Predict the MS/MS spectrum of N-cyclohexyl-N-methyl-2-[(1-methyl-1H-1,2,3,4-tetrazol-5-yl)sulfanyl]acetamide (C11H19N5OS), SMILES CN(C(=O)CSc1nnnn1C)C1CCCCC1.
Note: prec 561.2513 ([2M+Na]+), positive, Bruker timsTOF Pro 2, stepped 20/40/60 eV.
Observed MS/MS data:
292.1203 100 C11H19N5NaOS+
134.0944 24 C7H13NNa+
264.1140 10
209.0854 8
208.0772 4 C9H15NNaOS+
176.1057 4 C9H15NNaO+
